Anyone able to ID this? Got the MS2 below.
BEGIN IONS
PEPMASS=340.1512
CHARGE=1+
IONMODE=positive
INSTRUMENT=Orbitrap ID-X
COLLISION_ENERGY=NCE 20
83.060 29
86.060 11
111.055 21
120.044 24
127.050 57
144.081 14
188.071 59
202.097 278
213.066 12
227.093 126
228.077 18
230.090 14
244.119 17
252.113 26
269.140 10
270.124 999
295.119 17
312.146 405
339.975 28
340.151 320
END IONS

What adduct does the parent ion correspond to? [M+H]+
What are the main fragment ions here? 270.124 C15H16N3O2+, 202.097 C11H12N3O+, 188.071 C11H10NO2+
What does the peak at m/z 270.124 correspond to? C15H16N3O2+
Neutral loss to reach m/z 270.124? CH2N4
Determine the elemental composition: C16H17N7O2
Structure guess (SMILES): Cn1ccnc1C(=O)c1cccc(NC(=O)CCCn2cnnn2)c1
